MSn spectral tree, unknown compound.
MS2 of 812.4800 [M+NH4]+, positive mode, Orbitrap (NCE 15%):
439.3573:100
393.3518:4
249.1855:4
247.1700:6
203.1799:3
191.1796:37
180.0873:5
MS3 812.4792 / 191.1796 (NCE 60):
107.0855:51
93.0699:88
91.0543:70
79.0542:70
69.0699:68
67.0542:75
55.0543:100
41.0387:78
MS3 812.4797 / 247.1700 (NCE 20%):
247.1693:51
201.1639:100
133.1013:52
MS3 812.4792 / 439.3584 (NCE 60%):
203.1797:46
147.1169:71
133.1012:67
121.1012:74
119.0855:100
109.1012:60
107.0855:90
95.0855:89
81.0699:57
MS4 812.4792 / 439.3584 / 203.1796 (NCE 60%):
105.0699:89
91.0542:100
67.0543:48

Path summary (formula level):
C42H70NO14+, minus C28H47NO14 gives C14H23+
C42H70NO14+, minus C26H47NO12 gives C16H23O2+
C42H70NO14+, minus C12H23NO12 gives C30H47O2+, minus C15H24O2 gives C15H23+
{"formula": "C42H66O14", "class": "Terpene glycosides", "smiles": "CC1(C)CCC2(C(=O)OC3OC(CO)C(O)C(O)C3O)CCC3(C)C(=CCC4C5(C)CCC(OC6OC(C(=O)O)C(O)C(O)C6O)C(C)(C)C5CCC43C)C2C1", "name": "Wedelin", "reported_from": "Panax japonicus, Chenopodium quinoa, Panax stipuleanatus, Panax ginseng, among others"}
